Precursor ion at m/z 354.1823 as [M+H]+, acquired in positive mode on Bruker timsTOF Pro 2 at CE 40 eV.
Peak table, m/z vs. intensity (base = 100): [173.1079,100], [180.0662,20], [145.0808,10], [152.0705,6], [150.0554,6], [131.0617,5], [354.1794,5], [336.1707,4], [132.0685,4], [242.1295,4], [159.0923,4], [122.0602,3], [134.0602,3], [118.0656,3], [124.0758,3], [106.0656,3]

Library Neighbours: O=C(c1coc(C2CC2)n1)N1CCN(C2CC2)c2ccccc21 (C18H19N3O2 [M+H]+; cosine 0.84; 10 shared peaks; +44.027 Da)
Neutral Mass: 353.1739
Candidate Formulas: C20H23N3O3 (+3.1 ppm), C15H29F2N3S2 (-5.9 ppm), C13H28N3O6P (+9.8 ppm); 46 CHNOPSFCl formulas within 10 ppm
Formula: C20H23N3O3
Fragments: 180.0662 C9H10NO3+; 173.1079 C11H13N2+; 152.0705 C8H10NO2+; 150.0554 C8H8NO2+; 131.0617 C8H7N2+
Smiles: O=C(c1coc(C2CCOCC2)n1)N1CCN(C2CC2)c2ccccc21
